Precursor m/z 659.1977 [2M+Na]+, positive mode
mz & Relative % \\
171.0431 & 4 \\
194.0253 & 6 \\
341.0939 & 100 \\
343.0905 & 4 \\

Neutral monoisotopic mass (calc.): 318.1038. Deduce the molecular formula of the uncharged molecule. C16H18N2O3S. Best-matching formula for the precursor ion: C32H36N4NaO6S2+. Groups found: carboxylic acid; amide; benzene ring; thiazole. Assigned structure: CC(C)c1nc(C(=O)NCC(C(=O)O)c2ccccc2)cs1. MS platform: Bruker timsTOF Pro 2. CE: 60 eV. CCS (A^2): 260.9.
